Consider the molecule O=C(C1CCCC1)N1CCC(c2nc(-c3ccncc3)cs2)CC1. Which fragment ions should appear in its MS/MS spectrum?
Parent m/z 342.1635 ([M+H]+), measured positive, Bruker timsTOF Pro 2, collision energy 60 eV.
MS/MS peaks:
(203.065 999) C11H11N2S+|(189.049 745) C10H9N2S+|(136.023 565) C7H6NS+|(104.051 400) C7H6N+|(246.107 190) C13H16N3S+|(163.033 166) C8H7N2S+|(244.091 164) C13H14N3S+|(176.041 147) C9H8N2S+
